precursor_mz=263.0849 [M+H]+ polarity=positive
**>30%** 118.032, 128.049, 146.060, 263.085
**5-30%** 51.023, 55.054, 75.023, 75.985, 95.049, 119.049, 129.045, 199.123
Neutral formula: C13H14N2O2S. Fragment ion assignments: 128.049 C9H6N+; 118.032 C4H8NOS+; 75.985 CH2NOS+; 55.054 C4H7+; 51.023 C4H3+. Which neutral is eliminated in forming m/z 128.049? C4H9NO2S. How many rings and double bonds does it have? 8. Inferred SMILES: O=S(=O)(c1ccc2ccccc2n1)N1CCCC1. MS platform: Orbitrap ID-X, MSn scans merged into one pseudo-MS2. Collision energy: stepped or merged NCE 20/30/40/60.
